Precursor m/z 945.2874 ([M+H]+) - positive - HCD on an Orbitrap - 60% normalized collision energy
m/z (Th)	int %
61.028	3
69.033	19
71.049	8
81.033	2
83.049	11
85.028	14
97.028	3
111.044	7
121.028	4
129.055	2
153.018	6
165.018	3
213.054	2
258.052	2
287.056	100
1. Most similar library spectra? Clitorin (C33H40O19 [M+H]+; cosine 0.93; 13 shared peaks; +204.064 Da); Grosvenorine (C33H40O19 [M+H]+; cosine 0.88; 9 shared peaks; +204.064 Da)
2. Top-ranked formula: C41H52O25
3. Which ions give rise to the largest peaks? 153.018 C7H5O4+, 121.028 C7H5O2+, 111.044 C6H7O2+, 97.028 C5H5O2+, 85.028 C4H5O2+, 83.049 C5H7O+, 71.049 C4H7O+, 69.033 C4H5O+
4. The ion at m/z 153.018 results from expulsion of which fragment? C34H48O21
5. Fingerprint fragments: 153.018 = flavonoid A-ring RDA ion (1,3A+)
6. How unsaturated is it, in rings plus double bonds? 16
7. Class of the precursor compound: Phenylpropanoids and polyketides > Flavonoids > Flavonoid glycosides
8. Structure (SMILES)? CC(=O)OC1C(C)OC(OC2C(Oc3c(-c4ccc(O)cc4)oc4cc(OC5OC(CO)C(O)C(O)C5O)cc(O)c4c3=O)OC(COC3OC(C)C(O)C(O)C3O)C(O)C2O)C(O)C1O
